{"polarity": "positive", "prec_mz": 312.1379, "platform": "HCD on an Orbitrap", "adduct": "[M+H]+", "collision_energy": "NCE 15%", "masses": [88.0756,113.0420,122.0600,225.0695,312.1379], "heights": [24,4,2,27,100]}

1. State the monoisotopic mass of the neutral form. 311.1304
2. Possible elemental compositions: C12H15F2N7O (0.0 ppm), C14H21N3O3S (+0.8 ppm), C12H23F2N3S2 (+1.5 ppm), C11H19F2N3O5 (+4.3 ppm), C12H26NO4PS (-4.5 ppm); 18 CHNOPSFCl formulas within 5 ppm
3. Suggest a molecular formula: C14H21N3O3S
4. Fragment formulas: 225.0695 C10H13N2O2S+; 113.0420 C6H9S+; 88.0756 C4H10NO+
5. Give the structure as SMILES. O=C(NCC1(N2CCOCC2)CCSCC1)c1ccno1
